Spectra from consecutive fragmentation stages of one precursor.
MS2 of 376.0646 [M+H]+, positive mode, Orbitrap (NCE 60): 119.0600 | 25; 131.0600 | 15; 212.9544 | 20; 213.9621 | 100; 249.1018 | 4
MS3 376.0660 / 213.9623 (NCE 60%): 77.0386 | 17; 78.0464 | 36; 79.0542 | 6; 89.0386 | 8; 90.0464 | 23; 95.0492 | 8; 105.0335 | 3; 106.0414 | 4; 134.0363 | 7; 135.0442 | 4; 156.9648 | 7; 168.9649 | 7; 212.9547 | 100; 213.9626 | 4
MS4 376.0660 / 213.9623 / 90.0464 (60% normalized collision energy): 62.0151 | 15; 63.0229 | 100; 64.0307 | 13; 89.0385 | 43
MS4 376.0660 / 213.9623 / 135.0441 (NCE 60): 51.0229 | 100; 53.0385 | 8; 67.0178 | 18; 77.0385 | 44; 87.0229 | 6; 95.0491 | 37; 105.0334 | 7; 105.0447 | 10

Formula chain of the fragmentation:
C17H19BrN3O2+, minus C9H12N3 gives C8H7BrO2+, minus CHBrO2 gives C7H6+
C17H19BrN3O2+, minus C9H12N3 gives C8H7BrO2+, minus Br gives C8H7O2+
Question: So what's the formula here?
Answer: C17H18BrN3O2
Question: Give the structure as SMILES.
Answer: COc1cc(Br)cc(CNCc2nc3ccccc3[nH]2)c1OC
